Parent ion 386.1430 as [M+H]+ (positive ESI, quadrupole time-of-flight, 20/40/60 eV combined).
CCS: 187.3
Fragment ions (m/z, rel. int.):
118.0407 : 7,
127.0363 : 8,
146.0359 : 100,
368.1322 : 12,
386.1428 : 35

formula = C19H17F2N5O2
smiles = O=C(NC1CCCN(Cc2ccc(F)cc2F)C1=O)c1cnn2cccnc12
name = N-{1-[(2,4-difluorophenyl)methyl]-2-oxopiperidin-3-yl}pyrazolo[1,5-a]pyrimidine-3-carboxamide
